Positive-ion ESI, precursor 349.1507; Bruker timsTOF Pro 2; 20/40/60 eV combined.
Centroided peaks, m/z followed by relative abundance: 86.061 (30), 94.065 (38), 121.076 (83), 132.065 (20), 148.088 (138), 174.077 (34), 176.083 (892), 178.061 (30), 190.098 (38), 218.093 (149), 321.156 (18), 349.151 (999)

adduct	[M+H]+
precursor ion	C16H21N4O5+
fragments	218.093 C11H12N3O2+; 190.098 C10H12N3O+; 176.083 C9H10N3O+; 174.077 C7H12NO4+; 148.088 C8H10N3+; 94.065 C6H8N+; 86.061 C4H8NO+
formula	C16H20N4O5
rdbe	9
name	4-(3-{2-hydroxy-5,7-dimethylpyrazolo[1,5-a]pyrimidin-6-yl}propanoyl)morpholine-2-carboxylic acid
smiles	Cc1nc2cc(O)nn2c(C)c1CCC(=O)N1CCOC(C(=O)O)C1
